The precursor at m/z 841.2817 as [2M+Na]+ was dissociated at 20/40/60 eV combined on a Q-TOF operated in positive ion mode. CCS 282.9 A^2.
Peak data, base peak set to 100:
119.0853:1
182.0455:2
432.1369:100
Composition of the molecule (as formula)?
C22H23N3O3S
Output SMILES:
O=S(=O)(Cc1ccccc1)N1CCC2(CC1)CC2c1nnc(-c2ccccc2)o1
